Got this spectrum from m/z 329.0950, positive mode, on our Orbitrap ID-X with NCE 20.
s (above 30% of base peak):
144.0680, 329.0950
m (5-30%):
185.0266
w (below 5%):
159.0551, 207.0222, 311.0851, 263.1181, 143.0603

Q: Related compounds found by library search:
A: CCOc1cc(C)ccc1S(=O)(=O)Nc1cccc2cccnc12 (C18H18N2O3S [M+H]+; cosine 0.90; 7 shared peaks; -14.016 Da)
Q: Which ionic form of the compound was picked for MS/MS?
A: [M+H]+
Q: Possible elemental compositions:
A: C15H18FO5P (+0.4 ppm), C9H20N4O5S2 (+0.6 ppm), C17H16N2O3S (-1.3 ppm), C12H19F3N2OS2 (-4.2 ppm), C9H15ClF2N6O3 (+4.6 ppm); 41 CHNOPSFCl formulas within 5 ppm
Q: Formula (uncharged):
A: C17H16N2O3S
Q: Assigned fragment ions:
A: 185.0266 C8H9O3S+; 144.0680 C9H8N2+
Q: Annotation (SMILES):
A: CCOc1ccc(S(=O)(=O)Nc2cccc3cccnc23)cc1
